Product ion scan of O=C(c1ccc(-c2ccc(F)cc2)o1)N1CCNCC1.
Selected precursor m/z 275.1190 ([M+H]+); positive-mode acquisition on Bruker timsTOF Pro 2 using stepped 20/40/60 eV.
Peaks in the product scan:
   peak_mz     I(rel)
   83.0297          2
  107.0298          3
  113.0717          2
  133.0461        100
  189.0358         77
  232.0777          7
  275.1192         19
CCS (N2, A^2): 163.0
